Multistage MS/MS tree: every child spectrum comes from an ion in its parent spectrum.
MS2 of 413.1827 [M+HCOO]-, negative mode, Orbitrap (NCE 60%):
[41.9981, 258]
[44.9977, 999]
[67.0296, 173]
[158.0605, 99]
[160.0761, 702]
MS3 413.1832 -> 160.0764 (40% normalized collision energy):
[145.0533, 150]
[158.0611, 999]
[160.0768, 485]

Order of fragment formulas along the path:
C21H25N4O5- -(C11H15N3O4)-> C10H10NO-
1. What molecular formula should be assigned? C20H24N4O3
2. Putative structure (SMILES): O=C1CCc2cc(CC(=O)NC3CC(Cn4cccn4)CC3O)ccc2N1
